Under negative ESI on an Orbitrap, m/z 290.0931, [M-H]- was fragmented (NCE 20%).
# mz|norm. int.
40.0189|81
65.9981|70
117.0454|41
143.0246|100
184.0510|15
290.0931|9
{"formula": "C17H13N3O2", "groups": "amide; nitrile; benzene ring", "smiles": "c1(C2CC(C(=O)Nc3cccc(C#N)c3)=NO2)ccccc1"}
